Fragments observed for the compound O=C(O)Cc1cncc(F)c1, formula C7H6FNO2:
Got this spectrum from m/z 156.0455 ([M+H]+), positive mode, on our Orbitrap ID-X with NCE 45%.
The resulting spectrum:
83.0289:30 84.0368:26 110.0399:92 111.0477:999 112.0555:36 128.0505:48 138.0349:183 156.0456:133
